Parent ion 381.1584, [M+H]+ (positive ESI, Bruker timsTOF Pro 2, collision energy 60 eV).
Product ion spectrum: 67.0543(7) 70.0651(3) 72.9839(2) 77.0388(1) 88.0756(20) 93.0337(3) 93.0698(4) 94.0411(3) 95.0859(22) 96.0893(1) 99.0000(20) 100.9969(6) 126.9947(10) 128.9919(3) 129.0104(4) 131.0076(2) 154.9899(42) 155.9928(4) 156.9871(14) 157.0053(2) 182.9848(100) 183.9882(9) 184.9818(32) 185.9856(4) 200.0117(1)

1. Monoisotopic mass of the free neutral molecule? 380.1503
2. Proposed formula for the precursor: C19H26ClN2O4+
3. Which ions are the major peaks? 182.9848 C8H4ClO3+; 154.9899 C7H4ClO2+; 129.0104 C6H6ClO+; 126.9947 C6H4ClO+; 99.0000 C5H4Cl+; 95.0859 C7H11+; 88.0756 C4H10NO+; 67.0543 C5H7+
4. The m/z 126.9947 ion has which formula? C6H4ClO+
5. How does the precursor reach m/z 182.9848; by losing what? C11H22N2O
6. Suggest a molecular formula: C19H25ClN2O4
7. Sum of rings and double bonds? 8
8. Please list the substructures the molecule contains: amide, tertiary amine, benzene ring, morpholine, aryl chloride
9. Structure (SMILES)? O=C(NCC1(N2CCOCC2)CCCCC1)c1cc(Cl)c2c(c1)OCO2
